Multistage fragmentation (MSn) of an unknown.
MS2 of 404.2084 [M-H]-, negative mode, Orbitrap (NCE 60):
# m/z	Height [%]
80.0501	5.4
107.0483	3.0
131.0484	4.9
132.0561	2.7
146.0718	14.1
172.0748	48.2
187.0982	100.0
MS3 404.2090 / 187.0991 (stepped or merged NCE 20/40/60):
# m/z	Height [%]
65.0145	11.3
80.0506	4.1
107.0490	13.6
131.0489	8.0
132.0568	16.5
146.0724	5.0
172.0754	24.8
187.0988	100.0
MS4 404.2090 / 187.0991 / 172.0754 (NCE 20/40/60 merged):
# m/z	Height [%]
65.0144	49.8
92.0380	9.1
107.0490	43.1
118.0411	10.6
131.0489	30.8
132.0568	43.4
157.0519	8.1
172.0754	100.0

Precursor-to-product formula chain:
C23H26N5O2-, minus C13H15NO2 gives C10H11N4-, minus CH3 gives C9H8N4-
formula	C23H27N5O2
smiles	N1(C(=O)Nc2ccc(-n3nc(C)cc3C)nc2)CCCC1Cc1cccc(OC)c1
